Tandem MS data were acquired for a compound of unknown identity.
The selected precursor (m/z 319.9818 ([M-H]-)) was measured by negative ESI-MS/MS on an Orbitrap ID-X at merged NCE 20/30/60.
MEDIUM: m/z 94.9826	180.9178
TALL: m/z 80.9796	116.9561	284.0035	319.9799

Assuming [M-H]-, subtracting the adduct gives 319.9818 + 1.0073 = 320.9891 Da for the neutral.
formula_candidates=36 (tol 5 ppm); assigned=C11H12ClNO4S2; error=-1.7 ppm; rdbe=6
Candidate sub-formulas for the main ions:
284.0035 C11H10NO4S2-, loss of hydrogen chloride (ClH)
180.9178 C4H2ClO2S2-, loss of C7H9NO2
116.9561 C4H2ClS-, loss of C7H9NO4S
80.9796 C4HS-, loss of C7H10ClNO4S
Structure: COC(CNS(=O)(=O)c1ccc(Cl)s1)c1ccco1 (C11H12ClNO4S2).
